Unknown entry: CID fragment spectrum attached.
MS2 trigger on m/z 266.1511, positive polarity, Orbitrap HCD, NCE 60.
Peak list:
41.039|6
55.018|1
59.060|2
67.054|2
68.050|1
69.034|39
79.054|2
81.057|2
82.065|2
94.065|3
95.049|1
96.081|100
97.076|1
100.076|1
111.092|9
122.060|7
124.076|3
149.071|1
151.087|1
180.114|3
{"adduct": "[M+H]+", "precursor_ion": "C13H20N3O3+", "fragments": "180.114 C9H14N3O+; 122.060 C7H8NO+; 111.092 C6H11N2+; 96.081 C6H10N+; 94.065 C6H8N+; 69.034 C4H5O+; 41.039 C3H5+", "formula": "C13H19N3O3", "smiles": "Cc1noc(CC2(O)CCCN(C(=O)C3CC3)C2)n1"}
